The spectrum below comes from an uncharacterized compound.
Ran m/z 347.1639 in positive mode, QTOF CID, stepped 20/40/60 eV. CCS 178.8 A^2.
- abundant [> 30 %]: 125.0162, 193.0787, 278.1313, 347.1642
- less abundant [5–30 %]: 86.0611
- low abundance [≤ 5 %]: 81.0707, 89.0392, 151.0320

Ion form [M+H]+; neutral M computed as 347.1639 - 1.0073 = 346.1566.
65 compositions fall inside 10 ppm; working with C18H23ClN4O (+1.7 ppm; RDBE 9).
Fragment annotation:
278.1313 C16H21ClNO+, loss of C2H3N3
193.0787 C12H14Cl+, loss of C6H10N4O
151.0320 C9H8Cl+, loss of C9H16N4O
125.0162 C7H6Cl+, loss of C11H18N4O; chlorobenzyl
86.0611 C4H8NO+, loss of C14H16ClN3
Suggested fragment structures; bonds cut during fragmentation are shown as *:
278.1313 *CCC(=O)N(C)C(c1ccc(Cl)cc1)C1CCCC1
193.0787 *C(c1ccc(Cl)cc1)C1CCCC1
125.0162 *C(*)c1ccc(Cl)cc1
86.0611 *CCC(=O)N(*)C
This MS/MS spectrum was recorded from CN(C(=O)CCn1cncn1)C(c1ccc(Cl)cc1)C1CCCC1, which has the formula C18H23ClN4O.
